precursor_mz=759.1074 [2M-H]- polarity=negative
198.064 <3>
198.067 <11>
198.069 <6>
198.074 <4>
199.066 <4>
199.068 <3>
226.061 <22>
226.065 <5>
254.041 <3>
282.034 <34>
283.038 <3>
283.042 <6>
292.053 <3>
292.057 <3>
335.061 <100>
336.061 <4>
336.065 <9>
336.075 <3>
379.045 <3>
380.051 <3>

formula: C18H12N4O4S
fragments: 335.061 C17H11N4O2S-, 282.034 C14H8N3O2S-
smiles: O=C1CCC2(C(=O)O)N1c1ccccc1-c1nc(=O)c(-c3cccs3)nn12
instrument: Bruker timsTOF Pro 2
collision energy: 40 eV
ccs: 262.4
